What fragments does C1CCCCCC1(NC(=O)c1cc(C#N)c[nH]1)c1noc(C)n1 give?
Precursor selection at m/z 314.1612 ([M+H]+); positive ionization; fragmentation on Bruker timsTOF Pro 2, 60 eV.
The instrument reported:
67.0539 / 43 C5H7+, 77.0385 / 68, 79.0542 / 16, 80.0492 / 11, 82.0663 / 20, 91.0548 / 57 C7H7+
93.0697 / 92 C7H9+, 94.0653 / 11, 95.0593 / 15 C5H7N2+, 95.0863 / 100 C7H11+, 96.0797 / 19, 109.0735 / 11
110.0962 / 39 C7H12N+, 112.1130 / 46 C7H14N+, 120.0811 / 49 C8H10N+, 137.1076 / 39 C8H13N2+
CCS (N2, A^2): 179.0
